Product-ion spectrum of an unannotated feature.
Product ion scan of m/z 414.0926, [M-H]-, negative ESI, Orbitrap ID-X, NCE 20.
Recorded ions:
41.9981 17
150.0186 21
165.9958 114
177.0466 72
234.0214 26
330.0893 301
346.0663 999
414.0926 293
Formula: C22H22ClNO3S
Smiles: O=C(NCC(O)(c1ccsc1)c1ccco1)C1(c2ccc(Cl)cc2)CCCC1
